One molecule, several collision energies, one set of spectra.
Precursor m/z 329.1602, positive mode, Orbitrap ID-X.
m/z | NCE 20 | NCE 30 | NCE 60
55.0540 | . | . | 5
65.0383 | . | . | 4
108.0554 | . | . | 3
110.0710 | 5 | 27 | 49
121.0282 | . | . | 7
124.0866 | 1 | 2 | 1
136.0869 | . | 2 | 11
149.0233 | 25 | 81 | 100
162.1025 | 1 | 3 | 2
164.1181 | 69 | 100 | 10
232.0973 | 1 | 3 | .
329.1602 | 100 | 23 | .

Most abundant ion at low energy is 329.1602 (C17H21N4O3+); at high energy it is 149.0233 (C8H5O3+).
{"adduct": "[M+H]+", "fragments": "164.1181 C9H14N3+, 149.0233 C8H5O3+, 136.0869 C7H10N3+, 110.0710 C5H8N3+", "formula": "C17H20N4O3", "smiles": "Cc1cc(N2CCC(NC(=O)c3ccc4c(c3)OCO4)CC2)n[nH]1"}
